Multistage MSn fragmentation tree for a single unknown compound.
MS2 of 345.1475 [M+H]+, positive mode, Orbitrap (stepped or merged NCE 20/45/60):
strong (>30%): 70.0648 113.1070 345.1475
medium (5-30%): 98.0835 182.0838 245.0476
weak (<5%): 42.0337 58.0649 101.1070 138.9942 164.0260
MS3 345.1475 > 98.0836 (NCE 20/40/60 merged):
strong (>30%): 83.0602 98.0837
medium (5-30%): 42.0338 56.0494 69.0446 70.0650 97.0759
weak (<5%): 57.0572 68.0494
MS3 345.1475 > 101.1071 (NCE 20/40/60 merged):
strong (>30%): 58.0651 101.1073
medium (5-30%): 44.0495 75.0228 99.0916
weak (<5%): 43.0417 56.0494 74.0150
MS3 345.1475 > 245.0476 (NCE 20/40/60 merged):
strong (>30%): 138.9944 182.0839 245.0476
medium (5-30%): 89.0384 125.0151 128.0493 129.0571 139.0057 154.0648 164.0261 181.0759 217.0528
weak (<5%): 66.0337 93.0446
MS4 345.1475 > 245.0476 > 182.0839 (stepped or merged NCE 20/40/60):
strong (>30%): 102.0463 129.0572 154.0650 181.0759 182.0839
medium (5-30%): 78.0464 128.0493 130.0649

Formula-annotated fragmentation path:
C18H22ClN4O+ -(C13H12ClN2O)-> C5H10N2+
C18H22ClN4O+ -(C13H9ClN2O)-> C5H13N2+
C18H22ClN4O+ -(C5H12N2)-> C13H10ClN2O+ -(CClO)-> C12H10N2+
{"formula": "C18H21ClN4O", "smiles": "C1CN(C)CCN1CC(C#N)Cc1cc(-c2ccccc2Cl)on1"}
